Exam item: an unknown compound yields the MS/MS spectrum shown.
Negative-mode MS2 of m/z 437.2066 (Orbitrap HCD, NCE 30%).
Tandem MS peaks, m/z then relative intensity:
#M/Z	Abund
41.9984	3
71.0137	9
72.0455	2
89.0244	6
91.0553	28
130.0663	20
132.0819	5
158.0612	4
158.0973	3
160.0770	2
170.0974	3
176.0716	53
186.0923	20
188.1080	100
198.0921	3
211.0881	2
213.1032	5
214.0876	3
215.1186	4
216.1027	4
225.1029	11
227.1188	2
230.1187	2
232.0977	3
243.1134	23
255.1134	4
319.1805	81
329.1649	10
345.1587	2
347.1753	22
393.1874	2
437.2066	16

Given [M-H]-, one obtains M = 437.2066 + 1.0073 = 438.2139 Da.
Mass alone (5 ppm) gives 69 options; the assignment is C25H30N2O5, error -3.6 ppm, RDBE 12.
My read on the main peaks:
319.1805 C21H23N2O-, loss of C4H6O4
243.1134 C14H15N2O2-, loss of C11H14O3
188.1080 C12H14NO-, loss of C13H15NO4
176.0716 C10H10NO2-, loss of C15H19NO3
91.0553 C7H7-, loss of C18H22N2O5
Assigned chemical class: Carboxylic acids and derivatives / Amino acids, peptides, and analogues
Pretty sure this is quinapril, C25H30N2O5, SMILES CCOC(=O)C(CCc1ccccc1)NC(C)C(=O)N1Cc2ccccc2CC1C(=O)O.
